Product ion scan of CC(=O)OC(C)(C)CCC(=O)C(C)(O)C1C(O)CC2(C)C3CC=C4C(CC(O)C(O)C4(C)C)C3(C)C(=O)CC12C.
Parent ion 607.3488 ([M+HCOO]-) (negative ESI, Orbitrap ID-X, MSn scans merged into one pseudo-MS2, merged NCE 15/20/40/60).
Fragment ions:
59.014 = 100 C2H3O2-, 343.227 = 3 C22H31O3-, 483.310 = 4 C30H43O5-, 501.321 = 3 C30H45O6-, 561.342 = 15 C32H49O8-
